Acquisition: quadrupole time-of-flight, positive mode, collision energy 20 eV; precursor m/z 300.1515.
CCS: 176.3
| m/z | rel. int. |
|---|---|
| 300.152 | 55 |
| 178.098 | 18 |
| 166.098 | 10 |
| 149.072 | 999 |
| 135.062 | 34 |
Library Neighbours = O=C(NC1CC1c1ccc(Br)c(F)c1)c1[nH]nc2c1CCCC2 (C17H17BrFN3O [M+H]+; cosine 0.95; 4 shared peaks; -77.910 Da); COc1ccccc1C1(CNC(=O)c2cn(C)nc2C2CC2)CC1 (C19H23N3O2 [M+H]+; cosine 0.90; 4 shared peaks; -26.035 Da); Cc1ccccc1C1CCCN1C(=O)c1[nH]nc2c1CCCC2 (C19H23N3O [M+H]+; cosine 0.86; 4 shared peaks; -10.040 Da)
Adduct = [M+H]+
Formula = C17H18FN3O
Fragments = 149.072 C8H9N2O+, 135.062 C9H8F+
Groups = amide; benzene ring; pyrazole; aryl fluoride
Smiles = O=C(NC1CC1c1cccc(F)c1)c1[nH]nc2c1CCCC2
